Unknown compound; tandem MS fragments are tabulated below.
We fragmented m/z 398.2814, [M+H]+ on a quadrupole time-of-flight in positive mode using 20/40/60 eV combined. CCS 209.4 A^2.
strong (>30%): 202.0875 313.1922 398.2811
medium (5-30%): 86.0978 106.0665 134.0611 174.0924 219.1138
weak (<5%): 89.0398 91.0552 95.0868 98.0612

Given [M+H]+, one obtains M = 398.2814 - 1.0073 = 397.2741 Da.
Accurate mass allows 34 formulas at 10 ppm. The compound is C24H35N3O2 (+3.0 ppm, 9 rings plus double bonds).
What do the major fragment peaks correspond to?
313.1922 C19H25N2O2+, loss of piperidine (C5H11N)
219.1138 C12H15N2O2+, loss of C12H21N
202.0875 C12H12NO2+, loss of C12H24N2
174.0924 C11H12NO+, loss of C13H24N2O
134.0611 C8H8NO+, loss of C16H28N2O
106.0665 C7H8N+, loss of C17H28N2O2
95.0868 C7H11+, loss of C17H25N3O2
86.0978 C5H12N+, loss of C19H24N2O2
Confirmed: O=C(NCC1(N2CCCCC2)CCCCC1)c1ccc(CN2CCCC2=O)cc1 (C24H35N3O2).
